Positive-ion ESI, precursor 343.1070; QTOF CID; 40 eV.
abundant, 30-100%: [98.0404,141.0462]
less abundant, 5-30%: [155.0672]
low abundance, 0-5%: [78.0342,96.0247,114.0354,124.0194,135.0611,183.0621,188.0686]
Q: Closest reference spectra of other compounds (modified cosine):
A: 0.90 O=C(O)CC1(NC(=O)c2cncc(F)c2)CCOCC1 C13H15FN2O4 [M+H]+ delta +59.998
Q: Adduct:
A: [M+H]+
Q: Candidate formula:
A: C16H14F4N2O2
Q: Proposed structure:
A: CC(CO)(NC(=O)c1cncc(F)c1)c1cccc(C(F)(F)F)c1
Q: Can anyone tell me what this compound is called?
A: 5-fluoro-N-{1-hydroxy-2-[3-(trifluoromethyl)phenyl]propan-2-yl}pyridine-3-carboxamide
